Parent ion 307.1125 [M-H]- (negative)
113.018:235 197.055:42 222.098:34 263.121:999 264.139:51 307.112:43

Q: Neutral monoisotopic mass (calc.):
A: 308.1195
Q: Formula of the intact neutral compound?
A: C15H20N2O3S
Q: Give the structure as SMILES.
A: O=C(O)c1csc(CNC(=O)C2CC2C2CCCCC2)n1
Q: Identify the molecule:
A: 2-{[(2-cyclohexylcyclopropyl)formamido]methyl}-1,3-thiazole-4-carboxylic acid
Q: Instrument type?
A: Bruker timsTOF Pro 2
Q: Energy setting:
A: 20/40/60 eV combined
Q: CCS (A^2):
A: 186.3
